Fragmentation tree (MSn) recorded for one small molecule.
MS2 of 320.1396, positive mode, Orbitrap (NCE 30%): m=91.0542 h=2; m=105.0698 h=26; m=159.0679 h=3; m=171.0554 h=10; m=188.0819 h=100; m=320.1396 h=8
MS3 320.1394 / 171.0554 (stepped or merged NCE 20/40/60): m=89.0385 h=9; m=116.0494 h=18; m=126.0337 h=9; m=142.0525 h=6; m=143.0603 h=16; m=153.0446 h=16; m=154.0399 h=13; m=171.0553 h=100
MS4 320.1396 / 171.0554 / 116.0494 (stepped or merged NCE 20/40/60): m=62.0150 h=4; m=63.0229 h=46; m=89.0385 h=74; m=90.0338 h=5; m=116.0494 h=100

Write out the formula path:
C19H18N3O2+, minus C9H11NO gives C10H7N2O+, minus C2HNO gives C8H6N+
ADDUCT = [M+H]+
FORMULA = C19H17N3O2
SMILES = O=C(CCc1ccccc1)NN=Cc1ccc2cccc(O)c2n1
